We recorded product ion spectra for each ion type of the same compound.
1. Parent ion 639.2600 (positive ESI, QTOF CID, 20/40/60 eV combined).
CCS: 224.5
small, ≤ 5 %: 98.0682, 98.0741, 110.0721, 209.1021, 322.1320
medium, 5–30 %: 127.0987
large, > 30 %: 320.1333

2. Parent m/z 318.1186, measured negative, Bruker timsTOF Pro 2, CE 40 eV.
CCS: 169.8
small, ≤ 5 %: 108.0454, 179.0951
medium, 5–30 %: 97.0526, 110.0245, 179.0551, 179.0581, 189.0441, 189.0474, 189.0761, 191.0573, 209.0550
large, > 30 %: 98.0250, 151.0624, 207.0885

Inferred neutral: 319.1264 from 639.2600 as [2M+H]+; 319.1259 from 318.1186 as [M-H]-
formula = C12H16F3N5O2
fragments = from the [M-H]- precursor, 209.0550 C7H8F3N2O2-, 207.0885 C9H11N4O2-, 151.0624 C6H7N4O-, 110.0245 C5H4NO2-, 98.0250 C4H4NO2-
smiles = C(F)(F)(F)CN1CC(C(=O)NCc2nncn2CC)CC1=O
